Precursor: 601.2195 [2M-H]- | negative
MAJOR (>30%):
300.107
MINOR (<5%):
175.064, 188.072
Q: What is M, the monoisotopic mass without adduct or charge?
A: 301.1136
Q: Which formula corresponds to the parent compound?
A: C17H19NO2S
Q: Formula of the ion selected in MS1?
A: C34H37N2O4S2-
Q: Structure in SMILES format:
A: Cc1ccc(C2CC2C(=O)N(C)Cc2cccc(O)c2)s1
Q: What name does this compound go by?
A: N-[(3-hydroxyphenyl)methyl]-N-methyl-2-(5-methylthiophen-2-yl)cyclopropane-1-carboxamide
Q: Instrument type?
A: Bruker timsTOF Pro 2
Q: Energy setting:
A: 40 eV
Q: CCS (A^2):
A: 241.6
